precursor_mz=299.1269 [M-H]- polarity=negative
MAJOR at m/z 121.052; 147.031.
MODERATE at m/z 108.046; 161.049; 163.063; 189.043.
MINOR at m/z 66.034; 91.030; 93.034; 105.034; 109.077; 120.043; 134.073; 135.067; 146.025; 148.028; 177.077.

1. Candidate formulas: C11H17FN6O3 (-1.5 ppm), C14H16N6O2 (+2.3 ppm), C9H16F4N6O (+6.7 ppm); 39 CHNOPSFCl formulas within 10 ppm
2. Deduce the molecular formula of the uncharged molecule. C14H16N6O2
3. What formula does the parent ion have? C14H15N6O2-
4. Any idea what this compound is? 1,3,5-trimethyl-N-[5-(5-methylfuran-2-yl)-4H-1,2,4-triazol-3-yl]-1H-pyrazole-4-carboxamide
5. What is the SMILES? Cc1ccc(-c2nnc(NC(=O)c3c(C)nn(C)c3C)[nH]2)o1
6. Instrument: Bruker timsTOF Pro 2
7. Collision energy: 60 eV
8. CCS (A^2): 179.8
